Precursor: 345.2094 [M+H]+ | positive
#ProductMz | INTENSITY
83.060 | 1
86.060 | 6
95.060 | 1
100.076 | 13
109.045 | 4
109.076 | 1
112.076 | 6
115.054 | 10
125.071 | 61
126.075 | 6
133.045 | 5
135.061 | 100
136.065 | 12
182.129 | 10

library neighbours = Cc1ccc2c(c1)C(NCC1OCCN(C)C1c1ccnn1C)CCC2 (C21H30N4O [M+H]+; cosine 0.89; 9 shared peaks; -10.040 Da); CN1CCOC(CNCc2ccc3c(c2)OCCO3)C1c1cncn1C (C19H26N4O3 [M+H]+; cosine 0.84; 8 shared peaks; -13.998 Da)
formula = C19H25FN4O
fragments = 182.129 C9H16N3O+, 135.061 C9H8F+, 133.045 C9H6F+, 125.071 C6H9N2O+, 115.054 C9H7+, 112.076 C6H10NO+, 100.076 C5H10NO+, 86.060 C4H8NO+
groups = secondary amine, tertiary amine, benzene ring, morpholine, pyrazole, aryl fluoride
smiles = CN1CCOC(CNC2CCc3ccc(F)cc32)C1c1ccnn1C
instrument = Bruker timsTOF Pro 2
collision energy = 40 eV
ccs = 180.9
